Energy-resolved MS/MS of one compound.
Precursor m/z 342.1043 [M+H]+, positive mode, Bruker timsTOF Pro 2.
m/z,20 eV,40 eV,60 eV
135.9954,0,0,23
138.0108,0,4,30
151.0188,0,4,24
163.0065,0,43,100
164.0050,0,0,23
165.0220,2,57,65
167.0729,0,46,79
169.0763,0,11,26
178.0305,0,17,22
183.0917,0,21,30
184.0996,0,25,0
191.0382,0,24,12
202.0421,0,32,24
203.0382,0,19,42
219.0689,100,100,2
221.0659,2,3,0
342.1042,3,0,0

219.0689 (C12H12ClN2+) dominates at low energy and 163.0065 (C8H4ClN2+) at high energy.
fragments	219.0689 C12H12ClN2+; 203.0382 C11H8ClN2+; 202.0421 C12H9ClN+; 191.0382 C10H8ClN2+; 184.0996 C12H12N2+; 183.0917 C12H11N2+; 169.0763 C11H9N2+; 167.0729 C12H9N+
formula	C15H20ClN3O2S
smiles	CCN(C1CCN(c2c(Cl)cccc2C#N)CC1)S(C)(=O)=O
name	N-[1-(2-chloro-6-cyanophenyl)piperidin-4-yl]-N-ethylmethanesulfonamide
